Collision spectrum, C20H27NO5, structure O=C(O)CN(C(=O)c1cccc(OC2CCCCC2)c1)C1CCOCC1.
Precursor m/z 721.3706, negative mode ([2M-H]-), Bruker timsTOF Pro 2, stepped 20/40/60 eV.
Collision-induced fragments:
(175.1134, 0.06) C12H15O-
(232.0977, 0.04) C13H14NO3-
(232.1346, 0.11) C14H18NO2-
(268.1698, 0.03) C18H22NO-
(316.1928, 0.03) C19H26NO3-
(360.1832, 1.00) C20H26NO5-
